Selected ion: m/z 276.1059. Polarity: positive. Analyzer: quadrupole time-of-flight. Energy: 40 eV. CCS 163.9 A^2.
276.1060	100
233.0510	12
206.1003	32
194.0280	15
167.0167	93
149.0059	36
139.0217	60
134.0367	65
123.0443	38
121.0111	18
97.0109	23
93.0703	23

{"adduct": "[M+H]+", "candidate_formulas": "C10H20F3NS2 (-1.1 ppm), C6H19FN5O2PS (+1.9 ppm), C15H17NO2S (+2.3 ppm), C9H19F2NO4S (-6.0 ppm); 25 CHNOPSFCl formulas within 10 ppm", "formula": "C15H17NO2S", "smiles": "Oc1ccc(-c2csc(C3CCCCC3)n2)c(O)c1", "name": "4-(2-cyclohexyl-1,3-thiazol-4-yl)benzene-1,3-diol"}
